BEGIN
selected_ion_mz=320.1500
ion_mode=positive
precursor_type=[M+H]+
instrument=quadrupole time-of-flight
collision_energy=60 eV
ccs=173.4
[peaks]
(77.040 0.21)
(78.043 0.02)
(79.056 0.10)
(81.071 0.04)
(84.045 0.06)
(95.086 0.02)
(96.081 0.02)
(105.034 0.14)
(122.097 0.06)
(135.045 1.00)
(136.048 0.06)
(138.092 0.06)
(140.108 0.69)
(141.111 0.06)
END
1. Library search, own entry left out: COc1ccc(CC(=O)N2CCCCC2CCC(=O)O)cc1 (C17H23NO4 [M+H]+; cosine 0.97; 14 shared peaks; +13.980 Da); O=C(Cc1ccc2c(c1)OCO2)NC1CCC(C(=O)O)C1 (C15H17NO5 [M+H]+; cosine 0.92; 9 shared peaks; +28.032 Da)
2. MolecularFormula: C17H21NO5
3. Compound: 3-{1-[2-(1,3-dioxaindan-5-yl)acetyl]piperidin-2-yl}propanoic acid
4. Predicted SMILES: c1cc(CC(=O)N2CCCCC2CCC(=O)O)cc2c1OCO2
